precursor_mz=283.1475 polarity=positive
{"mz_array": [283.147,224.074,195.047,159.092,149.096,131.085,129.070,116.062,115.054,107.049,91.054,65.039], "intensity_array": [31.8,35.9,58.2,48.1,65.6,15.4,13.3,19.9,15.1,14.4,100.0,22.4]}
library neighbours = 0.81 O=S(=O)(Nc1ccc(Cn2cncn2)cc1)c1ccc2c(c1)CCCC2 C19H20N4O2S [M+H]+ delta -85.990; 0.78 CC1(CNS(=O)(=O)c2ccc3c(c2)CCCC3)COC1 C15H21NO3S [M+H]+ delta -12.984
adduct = [M+H]+
neutral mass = 282.1402
formula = C14H22N2O2S
fragments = 224.074 C11H14NO2S+; 195.047 C10H11O2S+; 131.085 C10H11+; 129.070 C10H9+; 116.062 C9H8+; 115.054 C9H7+; 91.054 C7H7+
smiles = CC(N)CCNS(=O)(=O)c1ccc2c(c1)CCCC2
instrument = Orbitrap ID-X, MSn scans merged into one pseudo-MS2
collision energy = merged NCE 20/30/40/60
